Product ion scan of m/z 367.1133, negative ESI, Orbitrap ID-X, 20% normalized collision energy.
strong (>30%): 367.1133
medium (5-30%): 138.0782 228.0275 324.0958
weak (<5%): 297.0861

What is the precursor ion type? [M-H]-. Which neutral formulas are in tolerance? C15H15F3N6O2 (-0.8 ppm), C9H23ClF2N6O3S (-0.9 ppm), C12H22ClFN6O2S (+2.2 ppm), C17H19ClF2N4O (-2.6 ppm), C16H20N2O8 (-3.8 ppm); 60 CHNOPSFCl formulas within 5 ppm. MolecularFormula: C15H15F3N6O2. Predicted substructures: amide, benzene ring, pyrrolidine, trifluoromethyl. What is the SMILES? O=C(NCC(=O)N1CCCC1c1nn[nH]n1)c1ccc(C(F)(F)F)cc1.
